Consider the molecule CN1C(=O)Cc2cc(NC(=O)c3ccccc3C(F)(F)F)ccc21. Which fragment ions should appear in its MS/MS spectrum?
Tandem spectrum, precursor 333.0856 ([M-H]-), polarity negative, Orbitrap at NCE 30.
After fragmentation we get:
m/e: 333.085 313.078 293.072 189.016 187.050 161.071 145.026
Relative intensity: 22 5 11 2 100 6 54
annotation: [C17H12F3N2O2-] [C17H11F2N2O2-] [C17H10FN2O2-] - [C10H7N2O2-] [C9H9N2O-] [C7H4F3-]
